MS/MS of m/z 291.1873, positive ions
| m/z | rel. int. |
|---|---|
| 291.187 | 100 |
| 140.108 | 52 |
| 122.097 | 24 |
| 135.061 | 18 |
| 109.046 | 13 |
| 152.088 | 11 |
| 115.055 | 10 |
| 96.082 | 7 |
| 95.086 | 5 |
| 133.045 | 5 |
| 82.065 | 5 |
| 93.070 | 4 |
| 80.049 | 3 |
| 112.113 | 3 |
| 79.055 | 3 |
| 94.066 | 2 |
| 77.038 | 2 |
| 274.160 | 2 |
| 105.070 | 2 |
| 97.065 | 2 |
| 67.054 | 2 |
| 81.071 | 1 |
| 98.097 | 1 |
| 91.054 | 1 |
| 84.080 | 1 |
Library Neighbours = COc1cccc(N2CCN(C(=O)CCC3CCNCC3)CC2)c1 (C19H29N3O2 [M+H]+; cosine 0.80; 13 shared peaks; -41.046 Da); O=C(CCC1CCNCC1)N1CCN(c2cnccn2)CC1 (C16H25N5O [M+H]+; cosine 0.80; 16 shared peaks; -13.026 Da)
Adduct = [M+H]+
Neutral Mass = 290.1794
Formula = C17H23FN2O
Fragments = 140.108 C8H14NO+, 135.061 C9H8F+, 109.046 C7H6F+
Smiles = O=C(CCC1CCNCC1)NC1CC1c1cccc(F)c1
Name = N-[2-(3-fluorophenyl)cyclopropyl]-3-(piperidin-4-yl)propanamide
Instrument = Bruker timsTOF Pro 2
Collision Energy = 20/40/60 eV combined
Ccs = 174.7
